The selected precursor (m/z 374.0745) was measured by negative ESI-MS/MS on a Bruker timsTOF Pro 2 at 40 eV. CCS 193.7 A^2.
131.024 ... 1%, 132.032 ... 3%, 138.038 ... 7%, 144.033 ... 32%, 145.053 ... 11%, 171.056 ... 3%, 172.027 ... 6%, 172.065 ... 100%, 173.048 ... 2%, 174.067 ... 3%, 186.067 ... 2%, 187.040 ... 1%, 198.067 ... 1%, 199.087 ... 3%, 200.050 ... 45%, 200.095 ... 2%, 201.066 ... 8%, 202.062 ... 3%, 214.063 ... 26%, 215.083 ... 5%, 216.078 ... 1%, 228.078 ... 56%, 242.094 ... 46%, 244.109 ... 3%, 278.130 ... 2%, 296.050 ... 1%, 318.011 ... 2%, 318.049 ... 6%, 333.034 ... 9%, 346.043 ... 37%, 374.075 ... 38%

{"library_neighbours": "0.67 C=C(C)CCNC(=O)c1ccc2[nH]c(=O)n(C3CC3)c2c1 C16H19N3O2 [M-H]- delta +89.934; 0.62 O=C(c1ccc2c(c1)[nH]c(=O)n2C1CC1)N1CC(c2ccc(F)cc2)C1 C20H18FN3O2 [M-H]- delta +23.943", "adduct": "[M-H]-", "neutral_mass": "375.0808", "formula": "C18H18ClN3O2S", "smiles": "CCN(Cc1ccc(Cl)s1)C(=O)c1ccc2[nH]c(=O)n(C3CC3)c2c1"}
